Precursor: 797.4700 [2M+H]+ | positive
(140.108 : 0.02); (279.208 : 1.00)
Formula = C22H30N4O3
Precursor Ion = C44H61N8O6+
Smiles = CC(=O)N1CCC(CCC(=O)NC2CCC(Oc3ccc(C#N)cn3)CC2)CC1
Instrument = Bruker timsTOF Pro 2
Collision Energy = 40 eV
Ccs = 289.9
